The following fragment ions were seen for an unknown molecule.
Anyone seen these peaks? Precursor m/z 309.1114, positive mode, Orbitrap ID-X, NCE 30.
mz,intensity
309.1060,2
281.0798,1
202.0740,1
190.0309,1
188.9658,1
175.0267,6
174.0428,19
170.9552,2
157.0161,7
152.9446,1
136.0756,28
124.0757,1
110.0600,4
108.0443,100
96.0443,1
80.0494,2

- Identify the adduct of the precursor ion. [M+H]+
- What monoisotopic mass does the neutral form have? 308.1040
- What's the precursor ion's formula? C14H18ClN4O2+
- Annotate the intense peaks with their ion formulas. 174.0428 C6H9ClN3O+; 157.0161 C6H6ClN2O+; 136.0756 C8H10NO+; 110.0600 C6H8NO+; 108.0443 C6H6NO+
- Label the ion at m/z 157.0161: C6H6ClN2O+
- Which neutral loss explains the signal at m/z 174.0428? C8H9NO
- Suggest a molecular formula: C14H17ClN4O2
- Unsaturation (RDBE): 8
- Which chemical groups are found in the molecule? amide, pyridine, pyrazole, aryl chloride
- What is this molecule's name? 4-CHLORO-N-[(2-ETHOXYPYRIDIN-3-YL)METHYL]-1-ETHYL-1H-PYRAZOLE-3-CARBOXAMIDE
- SMILES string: CCOc1ncccc1CNC(=O)c1nn(CC)cc1Cl
